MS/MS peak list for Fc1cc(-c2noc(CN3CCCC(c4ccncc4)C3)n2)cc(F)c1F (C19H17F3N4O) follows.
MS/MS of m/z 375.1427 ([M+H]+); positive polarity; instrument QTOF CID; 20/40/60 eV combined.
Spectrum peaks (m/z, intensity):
185.0325 999
375.1438 631
175.1233 189
120.0811 163
256.0695 145
158.0213 76
131.0106 48
106.0651 44
130.0656 30
132.0808 29
159.0157 25
80.0495 22
146.0971 22
CCS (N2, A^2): 189.9
